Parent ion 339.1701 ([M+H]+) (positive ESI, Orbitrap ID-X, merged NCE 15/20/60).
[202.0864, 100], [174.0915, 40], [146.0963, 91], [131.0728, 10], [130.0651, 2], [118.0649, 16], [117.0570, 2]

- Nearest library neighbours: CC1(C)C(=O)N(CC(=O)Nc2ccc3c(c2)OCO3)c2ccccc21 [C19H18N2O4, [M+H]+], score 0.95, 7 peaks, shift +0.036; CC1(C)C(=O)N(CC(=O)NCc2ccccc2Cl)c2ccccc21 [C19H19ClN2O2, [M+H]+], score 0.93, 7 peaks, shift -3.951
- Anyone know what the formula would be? C20H22N2O3
- Notes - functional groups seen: amide, lactam, benzene ring
- Predicted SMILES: O=C(CN1C(=O)CCCc2ccccc21)NCCOc1ccccc1
